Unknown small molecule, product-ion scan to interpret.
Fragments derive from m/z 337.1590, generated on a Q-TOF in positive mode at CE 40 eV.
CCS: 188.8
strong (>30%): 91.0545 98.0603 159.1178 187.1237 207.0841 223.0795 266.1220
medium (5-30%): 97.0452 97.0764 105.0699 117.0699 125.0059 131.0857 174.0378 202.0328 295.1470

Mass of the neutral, [M+H]+ basis: 337.1590 - 1.0073 = 336.1517 Da
10 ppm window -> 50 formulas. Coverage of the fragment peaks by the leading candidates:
C15H18F2N6O +2.1 ppm, 95%
C17H24N2O3S +2.9 ppm, 96%
C10H21FN8O2S +7.4 ppm, 98%
Both C17H24N2O3S and C10H21FN8O2S account for the product ions equally. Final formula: C17H24N2O3S (+2.9 ppm, RDBE 7).
Going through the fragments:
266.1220 C14H20NO2S+, loss of C3H5NO
223.0795 C12H15O2S+, loss of C5H10N2O
207.0841 C12H15OS+, loss of C5H10N2O2
159.1178 C12H15+, loss of C5H10N2O3S
117.0699 C9H9+, loss of C8H16N2O3S
98.0603 C5H8NO+, loss of C12H17NO2S
91.0545 C7H7+, loss of C10H18N2O3S; benzyl/tropylium
Fragments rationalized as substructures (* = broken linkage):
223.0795 *S(=O)(=O)c1ccc(C2CCCCC2)cc1
159.1178 *c1ccc(C2CCCCC2)cc1
98.0603 *CCNC(=O)CC*
The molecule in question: 1-(4-cyclohexylbenzenesulfonyl)-1,4-diazepan-5-one (C17H24N2O3S), SMILES c1(S(=O)(=O)N2CCNC(=O)CC2)ccc(C2CCCCC2)cc1.
